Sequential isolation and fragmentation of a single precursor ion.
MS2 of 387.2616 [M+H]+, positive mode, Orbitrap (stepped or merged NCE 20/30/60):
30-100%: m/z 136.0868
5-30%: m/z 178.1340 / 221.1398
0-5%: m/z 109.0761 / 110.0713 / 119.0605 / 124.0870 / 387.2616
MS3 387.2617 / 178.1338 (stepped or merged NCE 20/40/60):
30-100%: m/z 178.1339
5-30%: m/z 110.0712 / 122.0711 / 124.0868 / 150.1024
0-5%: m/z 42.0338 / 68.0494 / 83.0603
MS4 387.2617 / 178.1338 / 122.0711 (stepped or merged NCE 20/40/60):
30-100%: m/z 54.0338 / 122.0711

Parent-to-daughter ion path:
C19H31N8O+, minus C9H15N5O gives C10H16N3+, minus C4H8 gives C6H8N3+
Q: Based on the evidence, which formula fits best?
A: C19H30N8O
Q: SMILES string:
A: Cc1cc(N2CCCC(NC(=O)N(C)Cc3cnc(N(C)C)nc3)C2)n(C)n1
